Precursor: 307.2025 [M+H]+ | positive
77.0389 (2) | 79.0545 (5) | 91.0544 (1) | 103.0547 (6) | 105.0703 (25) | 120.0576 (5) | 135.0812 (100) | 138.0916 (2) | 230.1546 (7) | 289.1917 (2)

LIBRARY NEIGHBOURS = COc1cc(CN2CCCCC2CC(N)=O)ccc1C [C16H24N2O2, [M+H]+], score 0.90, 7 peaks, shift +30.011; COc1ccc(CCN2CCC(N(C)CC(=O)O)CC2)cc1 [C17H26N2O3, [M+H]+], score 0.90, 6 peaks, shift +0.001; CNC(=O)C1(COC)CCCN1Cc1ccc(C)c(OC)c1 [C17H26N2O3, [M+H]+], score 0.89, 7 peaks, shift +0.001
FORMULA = C17H26N2O3
PRECURSOR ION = C17H27N2O3+
NAME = 2-{3-hydroxy-1-[2-(4-methoxyphenyl)ethyl]piperidin-3-yl}-N-methylacetamide
SMILES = c1(OC)ccc(CCN2CCCC(O)(CC(=O)NC)C2)cc1
INSTRUMENT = Bruker timsTOF Pro 2
COLLISION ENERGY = 40 eV
CCS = 171.1
